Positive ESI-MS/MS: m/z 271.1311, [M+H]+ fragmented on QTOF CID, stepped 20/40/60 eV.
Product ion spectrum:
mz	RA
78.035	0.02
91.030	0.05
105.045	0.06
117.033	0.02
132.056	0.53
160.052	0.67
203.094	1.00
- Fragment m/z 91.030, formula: C5H3N2+
- What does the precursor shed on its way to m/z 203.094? C3H4N2
- Formula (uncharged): C13H14N6O
- Total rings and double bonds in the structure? 10
- Elucidated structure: Cn1cnc2cc(C(=O)NCCn3ccnc3)cnc21
